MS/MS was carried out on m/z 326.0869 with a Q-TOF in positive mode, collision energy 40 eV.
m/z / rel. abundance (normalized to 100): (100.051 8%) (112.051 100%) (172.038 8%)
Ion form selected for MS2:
[M+H]+
Monoisotopic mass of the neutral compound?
325.0787
What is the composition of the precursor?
C13H11F3N5O2+
Which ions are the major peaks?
100.051 C3H6N3O+
Annotate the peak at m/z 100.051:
C3H6N3O+
To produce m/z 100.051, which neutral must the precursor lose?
C10H5F3N2O
Chemical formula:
C13H10F3N5O2
Count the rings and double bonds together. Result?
10
Can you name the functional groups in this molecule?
benzene ring, trifluoromethyl
Q: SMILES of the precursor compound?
Cn1cnn(Cc2nc(-c3cccc(C(F)(F)F)c3)no2)c1=O
